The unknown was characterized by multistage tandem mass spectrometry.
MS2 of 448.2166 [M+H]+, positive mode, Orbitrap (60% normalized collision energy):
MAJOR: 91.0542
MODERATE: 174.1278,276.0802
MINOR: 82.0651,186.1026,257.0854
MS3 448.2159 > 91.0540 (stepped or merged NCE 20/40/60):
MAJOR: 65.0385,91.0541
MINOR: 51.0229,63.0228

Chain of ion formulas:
C25H30N5OS+ -(C18H23N5OS)-> C7H7+
- Deduce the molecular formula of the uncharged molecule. C25H29N5OS
- Report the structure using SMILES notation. O=C(NC1CCN(Cc2ccccc2)CC1)c1csc(-c2ccc(N3CCCC3)nc2)n1
- Assigned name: N-(1-BENZYLPIPERIDIN-4-YL)-2-[6-(PYRROLIDIN-1-YL)PYRIDIN-3-YL]-1,3-THIAZOLE-4-CARBOXAMIDE
